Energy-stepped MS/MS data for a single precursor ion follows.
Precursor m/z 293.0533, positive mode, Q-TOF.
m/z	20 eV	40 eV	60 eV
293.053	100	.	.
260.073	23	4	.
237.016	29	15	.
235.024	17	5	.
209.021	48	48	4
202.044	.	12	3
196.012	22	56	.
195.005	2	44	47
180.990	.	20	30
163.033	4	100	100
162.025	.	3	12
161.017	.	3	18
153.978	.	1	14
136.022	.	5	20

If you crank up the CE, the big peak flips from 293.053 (C12H13N4OS2+) to 163.033 (C8H7N2S+).
Q: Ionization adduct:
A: [M+H]+
Q: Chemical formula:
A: C12H12N4OS2
Q: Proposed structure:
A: Cc1nnc(CSc2ncnc3sc(C)c(C)c23)o1
